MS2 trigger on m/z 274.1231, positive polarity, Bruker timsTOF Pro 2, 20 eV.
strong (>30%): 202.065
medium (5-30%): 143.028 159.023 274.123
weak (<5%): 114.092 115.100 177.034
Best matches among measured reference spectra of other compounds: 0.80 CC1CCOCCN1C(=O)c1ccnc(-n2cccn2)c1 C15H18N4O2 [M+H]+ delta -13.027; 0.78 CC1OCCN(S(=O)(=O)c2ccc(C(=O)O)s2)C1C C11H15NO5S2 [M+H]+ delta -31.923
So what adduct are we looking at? [M+H]+
Neutral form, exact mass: 273.1147
Which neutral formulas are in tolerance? C9H13F2N7O (+3.1 ppm), C11H19N3O3S (+4.1 ppm), C9H21F2N3S2 (+4.9 ppm), C11H19F4NS (-5.9 ppm); 24 CHNOPSFCl formulas within 10 ppm
Provide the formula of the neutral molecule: C11H19N3O3S
Annotation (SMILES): Cc1nc(S(=O)(=O)N2CCOCC2(C)C)cn1C
